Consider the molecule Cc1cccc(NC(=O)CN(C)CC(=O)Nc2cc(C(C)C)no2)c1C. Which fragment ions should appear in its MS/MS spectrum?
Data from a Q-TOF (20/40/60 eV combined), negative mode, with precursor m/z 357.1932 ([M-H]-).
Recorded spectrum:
120.0816:6 (C8H10N-)
125.0721:100 (C6H9N2O-)
146.0611:5 (C9H8NO-)
160.0764:2 (C10H10NO-)
203.1188:6 (C12H15N2O-)
208.1087:3 (C10H14N3O2-)
231.1138:12 (C13H15N2O2-)
357.1936:36 (C19H25N4O3-)
Collision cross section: 194.4
